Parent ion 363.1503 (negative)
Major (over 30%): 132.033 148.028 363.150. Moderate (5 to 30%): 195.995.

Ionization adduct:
[M-H]-
Formula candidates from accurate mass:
C14H25FN4O4S (-1.3 ppm), C17H24N4O3S (+1.8 ppm), C15H26FN2O5P (+3.4 ppm); 76 CHNOPSFCl formulas within 10 ppm
Composition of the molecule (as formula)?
C17H24N4O3S
Major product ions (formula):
195.995 C7H4N2O3S-, 132.033 C7H4N2O-
Structural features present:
tertiary amine; sulfonamide; benzene ring; piperazine; imidazole
What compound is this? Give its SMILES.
c1(=O)[nH]c2ccc(S(=O)(=O)N3CCN(C4CCCCC4)CC3)cc2[nH]1
Which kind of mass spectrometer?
Bruker timsTOF Pro 2
Energy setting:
40 eV
Collision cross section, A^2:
190.4
